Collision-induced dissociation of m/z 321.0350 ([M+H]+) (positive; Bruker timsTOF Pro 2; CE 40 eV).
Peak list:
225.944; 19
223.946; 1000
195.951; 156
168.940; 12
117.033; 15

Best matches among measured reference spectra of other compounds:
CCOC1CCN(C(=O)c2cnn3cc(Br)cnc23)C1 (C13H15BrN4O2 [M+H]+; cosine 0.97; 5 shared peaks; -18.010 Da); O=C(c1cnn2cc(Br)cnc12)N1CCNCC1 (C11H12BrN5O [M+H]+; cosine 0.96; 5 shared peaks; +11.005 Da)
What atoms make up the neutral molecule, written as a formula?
C13H13BrN4O
Exercise: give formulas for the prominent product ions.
223.946 C7H3BrN3O+; 195.951 C6H3BrN3+
Compound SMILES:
c1(Br)cnc2c(C(=O)NC3CC=CCC3)cnn2c1
